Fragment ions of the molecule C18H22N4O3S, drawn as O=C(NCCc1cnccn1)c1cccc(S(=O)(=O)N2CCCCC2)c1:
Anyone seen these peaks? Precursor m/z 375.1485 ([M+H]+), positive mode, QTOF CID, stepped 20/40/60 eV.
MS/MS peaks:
ProductMz             Relative intensity    label
77.0390               14                    C6H5+
105.0343              54                    C7H5O+
107.0612              86                    C6H7N2+
121.0292              19
168.9963              27                    C7H5O3S+
176.1078              15
252.0695              35                    C12H14NO3S+
375.1492              100                   C18H23N4O3S+
